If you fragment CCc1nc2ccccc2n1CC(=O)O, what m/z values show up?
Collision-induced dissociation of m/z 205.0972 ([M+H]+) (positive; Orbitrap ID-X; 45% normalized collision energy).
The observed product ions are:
{"MZ": [131.060,145.076,146.084,159.092,160.099,172.063,190.074,205.097],
 "y": [22,28,22,100,23,20,14,81]}
